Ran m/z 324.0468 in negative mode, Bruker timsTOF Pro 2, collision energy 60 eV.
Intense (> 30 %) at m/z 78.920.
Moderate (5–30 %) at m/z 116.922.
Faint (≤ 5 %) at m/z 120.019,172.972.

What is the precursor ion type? [M-H]-
Monoisotopic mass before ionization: 325.0538
Molecular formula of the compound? C12H16BrN5O
What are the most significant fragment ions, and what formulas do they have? 78.920 Br-
Which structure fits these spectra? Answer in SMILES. CCc1n[nH]c(C(=O)N(C)Cc2nccn2C)c1Br
